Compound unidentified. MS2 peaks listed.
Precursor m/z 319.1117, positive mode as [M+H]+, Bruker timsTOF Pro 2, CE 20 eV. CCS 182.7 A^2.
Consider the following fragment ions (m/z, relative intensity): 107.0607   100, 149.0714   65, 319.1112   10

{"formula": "C16H18N2O3S", "groups": "amide; aniline nitrogen; sulfonamide; benzene ring", "smiles": "CC(=O)Nc1ccc(NS(=O)(=O)c2ccc(C)cc2C)cc1"}
